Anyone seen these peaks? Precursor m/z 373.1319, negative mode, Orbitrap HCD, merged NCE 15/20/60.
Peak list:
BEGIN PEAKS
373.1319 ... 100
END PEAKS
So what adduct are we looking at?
[M+Cl]-
Proposed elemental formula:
C20H22N2O3
Identify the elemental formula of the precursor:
C20H22ClN2O3-
What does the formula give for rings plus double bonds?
11
